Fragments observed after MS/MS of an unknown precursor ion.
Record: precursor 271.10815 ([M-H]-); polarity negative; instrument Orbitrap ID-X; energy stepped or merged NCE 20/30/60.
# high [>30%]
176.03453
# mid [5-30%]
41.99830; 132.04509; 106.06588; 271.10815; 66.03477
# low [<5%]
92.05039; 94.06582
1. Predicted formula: C15H16N2O3
2. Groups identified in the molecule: carboxylic acid; amide; nitrile; benzene ring
3. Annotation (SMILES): Cc1ccc(C(=O)O)cc1NC(=O)C1(C#N)CCCC1
